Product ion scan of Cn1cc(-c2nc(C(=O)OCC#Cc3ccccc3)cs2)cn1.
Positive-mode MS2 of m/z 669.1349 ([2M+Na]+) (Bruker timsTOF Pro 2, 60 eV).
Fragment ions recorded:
302.0721:14 <C16H13N3NaS+>, 180.0597:100 <C8H10N3S+>, 171.0920:64, 115.0545:32 <C9H7+>, 103.0538:2 <C8H7+>
CCS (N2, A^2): 257.1
